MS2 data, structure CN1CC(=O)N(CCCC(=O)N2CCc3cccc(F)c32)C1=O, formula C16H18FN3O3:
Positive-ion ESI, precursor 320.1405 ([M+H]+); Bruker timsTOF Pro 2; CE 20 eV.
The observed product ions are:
126.055=0.03 = C6H8NO2+
138.072=0.07 = C8H9FN+
139.087=0.23 = C7H11N2O+
155.082=0.23 = C7H11N2O2+
183.077=1.00 = C8H11N2O3+
320.141=0.04 = C16H19FN3O3+
Ion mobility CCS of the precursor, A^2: 170.0
